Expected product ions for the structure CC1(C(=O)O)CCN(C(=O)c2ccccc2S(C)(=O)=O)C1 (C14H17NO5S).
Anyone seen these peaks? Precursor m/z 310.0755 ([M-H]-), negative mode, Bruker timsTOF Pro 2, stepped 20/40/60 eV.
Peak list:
63.963|0.05 = O2S-
78.986|0.20 = CH3O2S-
128.072|0.17 = C6H10NO2-
155.017|0.54 = C7H7O2S-
180.997|0.19 = C8H5O3S-
266.085|0.27 = C13H16NO3S-
310.075|1.00 = C14H16NO5S-
